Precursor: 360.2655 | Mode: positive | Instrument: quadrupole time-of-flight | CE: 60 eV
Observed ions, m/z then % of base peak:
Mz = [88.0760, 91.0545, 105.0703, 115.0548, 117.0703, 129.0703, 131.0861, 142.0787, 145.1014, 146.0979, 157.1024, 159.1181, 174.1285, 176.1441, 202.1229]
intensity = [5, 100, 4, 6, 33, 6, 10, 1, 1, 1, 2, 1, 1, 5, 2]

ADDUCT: [M+H]+
NEUTRAL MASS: 359.2573
FORMULA: C21H33N3O2
DIAGNOSTIC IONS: 91.0545 = benzyl/tropylium
NAME: 4-benzyl-N-[2-methyl-2-(morpholin-4-yl)propyl]piperidine-1-carboxamide
SMILES: CC(C)(CNC(=O)N1CCC(Cc2ccccc2)CC1)N1CCOCC1
